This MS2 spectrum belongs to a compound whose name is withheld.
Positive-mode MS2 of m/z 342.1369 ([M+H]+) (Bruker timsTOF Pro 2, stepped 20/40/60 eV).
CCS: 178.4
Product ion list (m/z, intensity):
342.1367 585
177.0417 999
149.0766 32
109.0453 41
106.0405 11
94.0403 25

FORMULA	C17H16FN5O2
SMILES	Cn1nc(C(=O)N2CC(C)(c3ccccc3F)C2)c2nc[nH]c(=O)c21
